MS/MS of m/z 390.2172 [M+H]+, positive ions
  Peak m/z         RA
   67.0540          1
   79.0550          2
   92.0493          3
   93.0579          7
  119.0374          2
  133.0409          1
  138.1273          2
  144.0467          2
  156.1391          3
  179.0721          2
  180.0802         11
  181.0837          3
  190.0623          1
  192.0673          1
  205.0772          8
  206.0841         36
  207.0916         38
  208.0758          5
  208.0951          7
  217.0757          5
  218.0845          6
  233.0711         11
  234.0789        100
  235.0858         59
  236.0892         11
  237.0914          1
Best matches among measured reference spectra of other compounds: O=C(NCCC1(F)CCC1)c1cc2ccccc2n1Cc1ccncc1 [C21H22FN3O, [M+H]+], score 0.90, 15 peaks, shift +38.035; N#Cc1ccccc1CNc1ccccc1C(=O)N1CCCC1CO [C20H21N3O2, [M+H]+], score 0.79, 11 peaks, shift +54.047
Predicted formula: C24H27N3O2
So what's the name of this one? (7-{1-[(pyridin-4-yl)methyl]-1H-indole-2-carbonyl}-7-azaspiro[3.5]nonan-5-yl)methanol
Give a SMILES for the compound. C1CN(C(=O)c2cc3ccccc3n2Cc2ccncc2)CC(CO)C12CCC2
Instrument: Bruker timsTOF Pro 2
CE: 60 eV
CCS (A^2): 201.6
